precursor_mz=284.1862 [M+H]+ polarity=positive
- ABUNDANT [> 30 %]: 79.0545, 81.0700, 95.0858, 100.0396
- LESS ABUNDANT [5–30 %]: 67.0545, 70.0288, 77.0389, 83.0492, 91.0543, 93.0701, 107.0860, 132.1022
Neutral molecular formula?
C15H25NO4
Hydrogen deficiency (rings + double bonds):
4
Top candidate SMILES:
COC1CN(C(=O)C2(C3CC3)CCOCC2)CC1OC
Which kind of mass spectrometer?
Bruker timsTOF Pro 2
Energy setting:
40 eV
Collision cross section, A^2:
163.6
